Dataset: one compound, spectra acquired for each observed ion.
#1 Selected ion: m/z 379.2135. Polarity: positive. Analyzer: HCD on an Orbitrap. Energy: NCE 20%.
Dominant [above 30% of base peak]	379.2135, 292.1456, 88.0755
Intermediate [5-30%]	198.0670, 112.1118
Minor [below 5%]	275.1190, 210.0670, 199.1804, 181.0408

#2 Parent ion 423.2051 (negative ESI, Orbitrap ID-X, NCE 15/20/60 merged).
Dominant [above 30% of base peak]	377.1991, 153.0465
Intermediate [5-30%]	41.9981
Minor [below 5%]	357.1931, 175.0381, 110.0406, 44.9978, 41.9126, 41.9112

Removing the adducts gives 378.2062 from 379.2135 as [M+H]+, 378.2069 from 423.2051 as [M+HCOO]-.
formula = C19H27FN4O3
fragments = from the [M+HCOO]- precursor, 377.1991 C19H26FN4O3-; 175.0381 C8H5N3O2-; 153.0465 C7H6FN2O-; 41.9981 CNO-
smiles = NC(=O)c1ccc(F)c(NC(=O)NCC2(N3CCOCC3)CCCCC2)c1
